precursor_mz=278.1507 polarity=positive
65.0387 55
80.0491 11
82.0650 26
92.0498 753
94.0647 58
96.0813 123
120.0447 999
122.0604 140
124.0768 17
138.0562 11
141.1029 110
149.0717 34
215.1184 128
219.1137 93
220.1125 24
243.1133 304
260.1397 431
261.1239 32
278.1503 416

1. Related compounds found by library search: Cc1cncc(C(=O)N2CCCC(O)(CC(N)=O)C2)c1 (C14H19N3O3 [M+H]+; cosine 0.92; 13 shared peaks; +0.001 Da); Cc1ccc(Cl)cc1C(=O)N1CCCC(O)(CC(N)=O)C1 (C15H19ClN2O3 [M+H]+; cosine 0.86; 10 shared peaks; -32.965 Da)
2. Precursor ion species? [M+H]+
3. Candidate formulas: C14H19N3O3 (+2.8 ppm), C12H21F2N3S (+3.6 ppm), C12H16FN7 (-6.1 ppm); 12 CHNOPSFCl formulas within 10 ppm
4. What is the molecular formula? C14H19N3O3
5. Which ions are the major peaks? 260.1397 C14H18N3O2+; 243.1133 C14H15N2O2+; 215.1184 C13H15N2O+; 141.1029 C7H13N2O+; 122.0604 C7H8NO+; 120.0447 C7H6NO+; 96.0813 C6H10N+; 92.0498 C6H6N+
6. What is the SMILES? Cc1ccc(C(=O)N2CCCC(O)(CC(N)=O)C2)cn1
7. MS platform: Bruker timsTOF Pro 2
8. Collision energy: stepped 20/40/60 eV
9. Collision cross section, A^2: 161.1
